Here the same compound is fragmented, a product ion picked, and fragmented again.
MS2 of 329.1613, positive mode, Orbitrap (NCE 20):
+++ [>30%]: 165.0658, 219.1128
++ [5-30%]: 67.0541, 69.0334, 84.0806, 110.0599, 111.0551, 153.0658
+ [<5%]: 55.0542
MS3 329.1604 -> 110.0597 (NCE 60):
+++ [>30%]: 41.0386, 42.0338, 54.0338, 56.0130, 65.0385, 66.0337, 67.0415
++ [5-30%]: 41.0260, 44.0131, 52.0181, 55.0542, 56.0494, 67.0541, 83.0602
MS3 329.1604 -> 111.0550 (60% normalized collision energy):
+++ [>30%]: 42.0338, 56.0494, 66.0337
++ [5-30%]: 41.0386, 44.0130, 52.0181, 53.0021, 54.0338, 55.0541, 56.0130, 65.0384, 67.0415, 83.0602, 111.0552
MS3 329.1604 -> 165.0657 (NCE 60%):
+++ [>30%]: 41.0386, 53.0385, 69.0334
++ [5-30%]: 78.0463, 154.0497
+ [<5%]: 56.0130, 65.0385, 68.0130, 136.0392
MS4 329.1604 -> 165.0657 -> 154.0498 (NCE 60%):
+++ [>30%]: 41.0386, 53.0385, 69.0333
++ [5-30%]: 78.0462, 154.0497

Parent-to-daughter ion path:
C17H21N4O3+ -(C11H13N3O2)-> C6H8NO+
C17H21N4O3+ -(C12H14N2O2)-> C5H7N2O+
C17H21N4O3+ -(C9H12N2O)-> C8H9N2O2+
{"adduct": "[M+H]+", "formula": "C17H20N4O3", "smiles": "Cc1ccc(OC2CCN(C(=O)c3cc(C4CC4)on3)CC2)nn1"}
